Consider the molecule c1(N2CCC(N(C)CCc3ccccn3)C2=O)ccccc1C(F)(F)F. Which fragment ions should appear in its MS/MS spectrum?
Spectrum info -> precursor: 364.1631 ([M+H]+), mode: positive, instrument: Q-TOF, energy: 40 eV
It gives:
* 271.106:999 C13H14F3N2O+
* 243.111:583 C12H14F3N2+
* 72.081:238 C4H10N+
* 172.037:82 C8H5F3N+
* 200.068:47 C10H9F3N+
* 208.057:37 C11H8F2NO+
* 106.066:29
* 223.105:21 C12H13F2N2+
Ion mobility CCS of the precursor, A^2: 177.7
